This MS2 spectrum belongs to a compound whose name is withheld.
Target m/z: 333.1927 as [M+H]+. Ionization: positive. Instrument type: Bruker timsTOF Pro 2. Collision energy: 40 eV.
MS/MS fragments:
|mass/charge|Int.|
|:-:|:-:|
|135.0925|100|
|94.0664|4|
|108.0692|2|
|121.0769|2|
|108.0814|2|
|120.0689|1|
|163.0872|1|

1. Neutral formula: C17H24N4O3
2. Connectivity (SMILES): CCCN(C(=O)C1CCCc2nn(C)cc21)C1CC(=O)N(C)C1=O
3. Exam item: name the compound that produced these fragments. 2-methyl-N-(1-methyl-2,5-dioxopyrrolidin-3-yl)-N-propyl-4,5,6,7-tetrahydro-2H-indazole-4-carboxamide
